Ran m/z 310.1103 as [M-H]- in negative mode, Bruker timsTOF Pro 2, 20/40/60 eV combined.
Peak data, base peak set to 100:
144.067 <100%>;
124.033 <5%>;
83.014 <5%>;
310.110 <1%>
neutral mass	311.1169
formula	C15H18FNO5
precursor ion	C15H17FNO5-
name	2-{4-[2-(5-fluoro-2-methoxyphenyl)acetyl]morpholin-3-yl}acetic acid
smiles	COc1ccc(F)cc1CC(=O)N1CCOCC1CC(=O)O
